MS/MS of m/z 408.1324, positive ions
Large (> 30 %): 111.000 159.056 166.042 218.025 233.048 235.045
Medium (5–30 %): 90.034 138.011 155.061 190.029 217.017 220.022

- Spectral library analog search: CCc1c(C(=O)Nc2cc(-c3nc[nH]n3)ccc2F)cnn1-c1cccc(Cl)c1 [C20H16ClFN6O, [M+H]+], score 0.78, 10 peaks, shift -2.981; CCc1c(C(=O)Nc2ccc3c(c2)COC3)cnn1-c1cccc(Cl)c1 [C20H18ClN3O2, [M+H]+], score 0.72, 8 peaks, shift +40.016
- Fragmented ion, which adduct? [M+H]+
- Give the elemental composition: C20H18ClN7O
- Annotate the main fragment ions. 233.048 C12H10ClN2O+, 111.000 C6H4Cl+, 90.034 C6H4N+
- Which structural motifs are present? amide; benzene ring; pyrazole; aryl chloride
- Please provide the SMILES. CCc1c(C(=O)Nc2cccc(-c3nnnn3C)c2)cnn1-c1cccc(Cl)c1
- Which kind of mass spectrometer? Bruker timsTOF Pro 2
- Energy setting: 60 eV
- CCS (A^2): 203.2
